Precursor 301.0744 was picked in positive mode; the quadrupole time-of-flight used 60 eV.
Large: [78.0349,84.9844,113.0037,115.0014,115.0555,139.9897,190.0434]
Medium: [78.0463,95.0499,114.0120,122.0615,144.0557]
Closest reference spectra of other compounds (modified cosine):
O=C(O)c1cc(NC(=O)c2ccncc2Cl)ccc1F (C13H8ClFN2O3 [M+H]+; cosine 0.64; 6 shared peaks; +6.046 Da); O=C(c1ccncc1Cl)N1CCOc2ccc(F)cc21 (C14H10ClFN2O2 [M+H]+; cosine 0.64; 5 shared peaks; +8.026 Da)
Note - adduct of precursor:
[M+H]+
So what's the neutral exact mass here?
300.0666
Candidate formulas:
C8H15Cl2FN6O (+0.9 ppm), C16H13ClN2O2 (+1.9 ppm), C9H15F2N2O5P (-5.1 ppm), C11H13FN4O3S (-7.1 ppm), C12H19Cl2FO3 (-8.0 ppm); 54 CHNOPSFCl formulas within 10 ppm
Formula:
C16H13ClN2O2
Write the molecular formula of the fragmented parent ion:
C16H14ClN2O2+
Annotated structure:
C#CCOc1cccc(CNC(=O)c2ccncc2Cl)c1
Which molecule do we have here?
3-chloro-N-{[3-(prop-2-yn-1-yloxy)phenyl]methyl}pyridine-4-carboxamide
